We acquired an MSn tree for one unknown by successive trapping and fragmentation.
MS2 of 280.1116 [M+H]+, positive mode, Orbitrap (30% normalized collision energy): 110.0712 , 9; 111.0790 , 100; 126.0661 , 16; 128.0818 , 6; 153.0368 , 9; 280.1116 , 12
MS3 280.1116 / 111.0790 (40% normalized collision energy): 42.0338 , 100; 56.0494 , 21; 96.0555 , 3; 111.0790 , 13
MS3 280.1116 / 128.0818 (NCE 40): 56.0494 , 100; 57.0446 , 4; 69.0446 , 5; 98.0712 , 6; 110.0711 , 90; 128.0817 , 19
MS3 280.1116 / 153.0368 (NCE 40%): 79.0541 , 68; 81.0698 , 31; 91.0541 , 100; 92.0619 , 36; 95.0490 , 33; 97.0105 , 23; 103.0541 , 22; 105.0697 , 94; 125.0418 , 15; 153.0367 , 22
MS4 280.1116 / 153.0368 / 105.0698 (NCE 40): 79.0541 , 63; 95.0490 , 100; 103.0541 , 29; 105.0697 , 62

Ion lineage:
C13H18N3O2S+, minus C8H9O2S gives C5H9N3+
C13H18N3O2S+, minus C5H9N3O gives C8H9OS+, minus OS gives C8H9+
{"formula": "C13H17N3O2S", "smiles": "Cc1ccc(S(=O)(=O)Cc2nnc(C)n2C)cc1C"}
